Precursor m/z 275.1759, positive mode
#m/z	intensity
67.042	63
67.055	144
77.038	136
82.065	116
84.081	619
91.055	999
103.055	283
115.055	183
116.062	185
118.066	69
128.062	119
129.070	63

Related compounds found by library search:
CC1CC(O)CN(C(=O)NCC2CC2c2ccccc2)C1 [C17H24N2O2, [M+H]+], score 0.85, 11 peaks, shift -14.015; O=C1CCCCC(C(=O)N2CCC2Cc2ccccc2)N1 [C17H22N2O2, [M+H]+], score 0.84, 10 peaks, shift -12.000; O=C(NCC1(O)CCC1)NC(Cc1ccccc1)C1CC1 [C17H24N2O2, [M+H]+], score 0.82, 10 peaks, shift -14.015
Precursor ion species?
[M+H]+
Formula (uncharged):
C16H22N2O2
Which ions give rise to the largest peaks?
103.055 C8H7+; 91.055 C7H7+; 84.081 C5H10N+
SMILES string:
O=C(NCC1(c2ccccc2)CC1)N1CCCC(O)C1
Library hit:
3-hydroxy-N-[(1-phenylcyclopropyl)methyl]piperidine-1-carboxamide
Instrument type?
Bruker timsTOF Pro 2
Which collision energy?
60 eV
CCS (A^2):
162.1
